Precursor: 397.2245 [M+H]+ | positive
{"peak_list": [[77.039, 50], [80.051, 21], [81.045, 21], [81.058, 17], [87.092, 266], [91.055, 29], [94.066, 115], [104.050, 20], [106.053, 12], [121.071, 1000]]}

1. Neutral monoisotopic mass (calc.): 396.2161
2. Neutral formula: C22H28N4O3
3. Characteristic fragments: 91.055 = benzyl/tropylium; 77.039 = phenyl
4. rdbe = 11
5. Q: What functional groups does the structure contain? amide; methoxy; benzene ring; piperazine; pyrazole
6. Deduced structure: COc1ccc(CCC(=O)N2CCN(C(=O)C3CCc4[nH]ncc4C3)CC2)cc1
7. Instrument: Bruker timsTOF Pro 2
8. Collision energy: 60 eV
9. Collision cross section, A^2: 185.9
